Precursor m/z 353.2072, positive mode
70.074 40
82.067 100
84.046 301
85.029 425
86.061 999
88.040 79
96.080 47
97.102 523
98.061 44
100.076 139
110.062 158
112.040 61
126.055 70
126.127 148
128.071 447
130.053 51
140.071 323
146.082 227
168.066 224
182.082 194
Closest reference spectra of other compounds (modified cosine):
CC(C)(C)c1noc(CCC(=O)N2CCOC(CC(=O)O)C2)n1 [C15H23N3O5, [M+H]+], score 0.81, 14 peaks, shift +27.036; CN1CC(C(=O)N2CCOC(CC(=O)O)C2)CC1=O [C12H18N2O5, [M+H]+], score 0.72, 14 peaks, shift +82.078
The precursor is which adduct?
[M+H]+
What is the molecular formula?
C18H28N2O5
For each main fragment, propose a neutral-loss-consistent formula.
128.071 C6H10NO2+; 97.102 C7H13+; 86.061 C4H8NO+
Ring/double-bond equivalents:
6
What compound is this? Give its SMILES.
N1(C2CCC(C)CC2)CC(C(=O)N2CCOC(CC(=O)O)C2)CC1=O
Name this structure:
2-{4-[1-(4-methylcyclohexyl)-5-oxopyrrolidine-3-carbonyl]morpholin-2-yl}acetic acid
Instrument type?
Bruker timsTOF Pro 2
Which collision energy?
60 eV
CCS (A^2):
186.5
